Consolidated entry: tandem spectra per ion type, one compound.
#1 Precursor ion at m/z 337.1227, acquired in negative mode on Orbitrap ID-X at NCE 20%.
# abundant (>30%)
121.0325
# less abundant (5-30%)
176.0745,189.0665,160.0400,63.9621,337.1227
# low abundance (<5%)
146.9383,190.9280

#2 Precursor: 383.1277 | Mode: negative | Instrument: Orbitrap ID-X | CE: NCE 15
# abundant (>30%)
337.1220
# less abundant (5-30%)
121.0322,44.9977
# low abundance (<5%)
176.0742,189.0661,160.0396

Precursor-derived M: 338.1300 from 337.1227 as [M-H]-; 338.1295 from 383.1277 as [M+HCOO]-.
Question: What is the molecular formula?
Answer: C16H22N2O4S
Question: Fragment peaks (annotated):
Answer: from the [M-H]- precursor, 189.0665 C10H9N2O2-, 176.0745 C7H14NO2S-, 160.0400 C9H6NO2-, 121.0325 C4H9O2S-, 63.9621 O2S-
Question: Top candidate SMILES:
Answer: CC(C)CS(=O)(=O)C1CN(C(=O)CNC(=O)c2ccccc2)C1
